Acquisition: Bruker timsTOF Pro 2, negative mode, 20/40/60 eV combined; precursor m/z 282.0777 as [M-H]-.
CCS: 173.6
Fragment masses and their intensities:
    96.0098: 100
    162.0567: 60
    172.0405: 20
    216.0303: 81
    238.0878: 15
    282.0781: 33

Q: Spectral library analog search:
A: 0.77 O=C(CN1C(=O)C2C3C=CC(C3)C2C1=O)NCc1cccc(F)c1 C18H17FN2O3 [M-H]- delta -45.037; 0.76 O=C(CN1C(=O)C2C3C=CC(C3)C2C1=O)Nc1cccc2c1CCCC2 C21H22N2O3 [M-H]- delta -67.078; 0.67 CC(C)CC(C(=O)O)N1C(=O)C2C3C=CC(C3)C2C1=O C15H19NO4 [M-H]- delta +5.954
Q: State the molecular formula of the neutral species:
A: C16H13NO4
Q: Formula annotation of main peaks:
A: 216.0303 C11H6NO4-; 162.0567 C9H8NO2-; 96.0098 C4H2NO2-
Q: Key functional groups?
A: carboxylic acid, imide, benzene ring
Q: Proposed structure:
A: C12C(=O)N(c3cccc(C(=O)O)c3)C(=O)C1C1C=CC2C1
